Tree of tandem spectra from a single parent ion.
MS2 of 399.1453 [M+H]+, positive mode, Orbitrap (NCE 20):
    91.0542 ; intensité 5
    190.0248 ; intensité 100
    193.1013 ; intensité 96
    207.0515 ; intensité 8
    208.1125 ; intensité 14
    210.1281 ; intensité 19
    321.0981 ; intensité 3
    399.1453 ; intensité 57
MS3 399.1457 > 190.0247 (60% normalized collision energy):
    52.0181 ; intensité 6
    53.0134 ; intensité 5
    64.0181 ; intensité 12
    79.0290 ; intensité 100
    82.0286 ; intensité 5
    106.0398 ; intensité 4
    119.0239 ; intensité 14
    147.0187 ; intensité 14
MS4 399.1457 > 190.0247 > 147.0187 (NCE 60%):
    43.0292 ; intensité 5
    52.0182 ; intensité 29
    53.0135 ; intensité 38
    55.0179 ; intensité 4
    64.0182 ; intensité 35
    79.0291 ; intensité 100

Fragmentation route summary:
C23H19N4O3+ -(C15H15N)-> C8H4N3O3+ -(CHNO)-> C7H3N2O2+
Question: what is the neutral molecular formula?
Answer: C23H18N4O3
Question: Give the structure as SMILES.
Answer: O=C(c1cnc2[nH]c(=O)[nH]c(=O)c2c1)N1Cc2ccccc2C(c2ccccc2)C1
